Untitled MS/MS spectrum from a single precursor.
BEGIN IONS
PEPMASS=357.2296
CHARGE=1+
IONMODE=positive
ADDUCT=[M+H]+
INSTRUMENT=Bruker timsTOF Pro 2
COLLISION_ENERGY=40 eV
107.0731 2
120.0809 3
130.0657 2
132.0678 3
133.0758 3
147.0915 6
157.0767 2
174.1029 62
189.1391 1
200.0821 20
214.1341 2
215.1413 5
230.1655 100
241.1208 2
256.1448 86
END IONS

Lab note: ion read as [M+H]+, so M = 357.2296 - 1.0073 = 356.2223 Da.
The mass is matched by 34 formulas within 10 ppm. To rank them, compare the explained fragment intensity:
C20H28N4O2 +3.1 ppm, 100%
C18H27F3N4 +9.9 ppm, 98%
C18H33N2O3P -1.6 ppm, 96%
C11H30FN8O2P +2.8 ppm, 94%
Fragments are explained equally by C20H28N4O2 and C18H27F3N4; identified formula C20H28N4O2 (+3.1 ppm, RDBE 9).
Top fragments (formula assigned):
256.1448 C15H18N3O+, loss of C5H11NO
230.1655 C14H20N3+, loss of C6H9NO2
200.0821 C11H10N3O+, loss of C9H19NO
174.1029 C10H12N3+, loss of C10H17NO2
Interpreted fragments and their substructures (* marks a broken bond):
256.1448 *C(=O)Nc1cc(C(C)(C)C)nn1-c1cccc(C)c1
230.1655 *Nc1cc(C(C)(C)C)nn1-c1cccc(C)c1
200.0821 *C(=O)Nc1cc(*)nn1-c1cccc(C)c1
174.1029 *Nc1cc(*)nn1-c1cccc(C)c1
It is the C20H28N4O2 compound drawn as Cc1cccc(-n2nc(C(C)(C)C)cc2NC(=O)NC2CCOCC2)c1.
